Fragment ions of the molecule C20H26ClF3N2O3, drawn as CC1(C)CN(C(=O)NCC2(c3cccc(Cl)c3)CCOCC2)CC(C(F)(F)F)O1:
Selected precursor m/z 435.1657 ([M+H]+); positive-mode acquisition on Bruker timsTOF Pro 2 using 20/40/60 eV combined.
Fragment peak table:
{74.0044 / 5; 125.0158 / 14; 138.0167 / 6; 154.0481 / 6; 156.0272 / 53; 163.0312 / 14; 184.0948 / 100; 191.0629 / 9; 209.0735 / 6; 210.0743 / 17; 252.0791 / 9; 435.1664 / 61}
CCS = 197.6
